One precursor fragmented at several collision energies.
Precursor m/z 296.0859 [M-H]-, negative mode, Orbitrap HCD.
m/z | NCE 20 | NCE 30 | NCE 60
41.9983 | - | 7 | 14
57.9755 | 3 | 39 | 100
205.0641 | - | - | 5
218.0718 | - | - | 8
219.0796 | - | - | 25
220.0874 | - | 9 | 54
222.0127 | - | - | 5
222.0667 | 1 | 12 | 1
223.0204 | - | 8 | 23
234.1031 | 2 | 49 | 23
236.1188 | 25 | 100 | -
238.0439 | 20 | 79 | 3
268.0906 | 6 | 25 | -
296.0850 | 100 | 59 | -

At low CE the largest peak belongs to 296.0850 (C16H14N3OS-); by high CE, 57.9755 (CNS-) is largest.
Question: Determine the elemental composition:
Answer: C16H15N3OS
Question: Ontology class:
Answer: Benzoxazines
Question: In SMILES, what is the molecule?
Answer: Cn1c(C#N)ccc1-c1ccc2c(c1)C(C)(C)OC(=S)N2
Question: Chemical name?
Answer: Tanaproget
